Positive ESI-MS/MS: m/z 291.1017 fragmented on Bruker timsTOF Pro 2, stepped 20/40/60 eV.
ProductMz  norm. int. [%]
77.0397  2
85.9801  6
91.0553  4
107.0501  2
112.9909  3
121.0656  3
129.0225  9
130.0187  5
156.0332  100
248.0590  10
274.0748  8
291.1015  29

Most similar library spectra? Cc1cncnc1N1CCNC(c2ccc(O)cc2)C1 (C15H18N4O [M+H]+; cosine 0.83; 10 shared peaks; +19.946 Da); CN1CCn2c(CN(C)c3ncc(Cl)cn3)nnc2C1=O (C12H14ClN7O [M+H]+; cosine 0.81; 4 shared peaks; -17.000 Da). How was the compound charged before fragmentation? [M+H]+. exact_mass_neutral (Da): 290.0934. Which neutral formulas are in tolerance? C14H17F3OS (-2.7 ppm), C14H15ClN4O (+3.4 ppm), C10H21Cl2FN2O2 (-6.9 ppm), C12H19FN2OS2 (+7.4 ppm); 45 CHNOPSFCl formulas within 10 ppm. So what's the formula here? C14H15ClN4O. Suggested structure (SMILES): Oc1ccc(C2CN(c3ncncc3Cl)CCN2)cc1.
